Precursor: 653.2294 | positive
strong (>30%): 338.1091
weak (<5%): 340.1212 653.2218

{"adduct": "[2M+Na]+", "formula": "C14H16F3N3O2", "instrument": "Bruker timsTOF Pro 2", "collision_energy": "20 eV", "ccs": "241.0"}
